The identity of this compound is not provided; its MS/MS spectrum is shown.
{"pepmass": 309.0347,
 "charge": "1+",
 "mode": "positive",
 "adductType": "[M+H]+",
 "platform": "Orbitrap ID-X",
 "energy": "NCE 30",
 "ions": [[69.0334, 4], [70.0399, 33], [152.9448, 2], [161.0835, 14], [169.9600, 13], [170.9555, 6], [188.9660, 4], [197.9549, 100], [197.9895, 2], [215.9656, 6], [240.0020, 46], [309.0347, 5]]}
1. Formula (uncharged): C12H13BrN4O
2. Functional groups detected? amide; benzene ring; aryl bromide
3. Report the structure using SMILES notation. n1cncn1C(C)CC(=O)Nc1ccc(Br)cc1
